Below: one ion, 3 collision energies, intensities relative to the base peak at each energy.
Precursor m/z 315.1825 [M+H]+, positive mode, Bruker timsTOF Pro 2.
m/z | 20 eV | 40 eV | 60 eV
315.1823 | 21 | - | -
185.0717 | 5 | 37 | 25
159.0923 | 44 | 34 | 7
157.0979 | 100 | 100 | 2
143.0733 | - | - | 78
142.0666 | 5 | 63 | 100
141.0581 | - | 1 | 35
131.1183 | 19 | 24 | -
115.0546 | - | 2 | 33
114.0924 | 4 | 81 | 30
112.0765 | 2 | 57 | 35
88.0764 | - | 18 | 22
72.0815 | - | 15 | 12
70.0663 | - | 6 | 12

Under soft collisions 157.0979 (C7H13N2O2+) leads; under hard collisions 142.0666 (C10H8N+) leads.
Give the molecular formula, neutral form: C17H22N4O2. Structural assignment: CN1CCOC(CNC(=O)NCc2ccc3ncccc3c2)C1. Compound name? 3-[(4-methylmorpholin-2-yl)methyl]-1-[(quinolin-6-yl)methyl]urea.
